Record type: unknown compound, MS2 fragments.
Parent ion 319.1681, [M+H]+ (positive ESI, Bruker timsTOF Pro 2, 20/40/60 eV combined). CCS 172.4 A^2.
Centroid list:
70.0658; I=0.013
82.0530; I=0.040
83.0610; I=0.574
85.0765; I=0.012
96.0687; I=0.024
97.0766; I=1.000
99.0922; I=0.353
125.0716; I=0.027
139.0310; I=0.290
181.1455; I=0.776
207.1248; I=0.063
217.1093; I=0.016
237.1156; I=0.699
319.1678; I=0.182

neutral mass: 318.1604
formula: C15H19FN6O
groups: tertiary amine, urea, pyridine, piperazine, imidazole, aryl fluoride
smiles: CN1CCN(C(=O)Nc2ccncc2F)CC1c1nccn1C
